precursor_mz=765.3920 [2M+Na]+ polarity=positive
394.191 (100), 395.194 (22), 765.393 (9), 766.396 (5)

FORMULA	C21H26FN3O2
PRECURSOR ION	C42H52F2N6NaO4+
INSTRUMENT	Bruker timsTOF Pro 2
COLLISION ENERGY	20 eV
CCS	271.1
